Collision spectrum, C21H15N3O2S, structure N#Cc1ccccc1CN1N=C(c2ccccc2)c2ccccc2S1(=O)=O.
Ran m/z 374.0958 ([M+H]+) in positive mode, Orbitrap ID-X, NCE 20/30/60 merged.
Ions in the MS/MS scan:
Abundant (> 30 %)	116.049 [C8H6N+] / 184.034 / 229.032 [C13H9O2S+] / 374.096 [C21H16N3O2S+]
Less abundant (5–30 %)	134.060 / 185.042 / 192.081 [C14H10N+] / 213.037
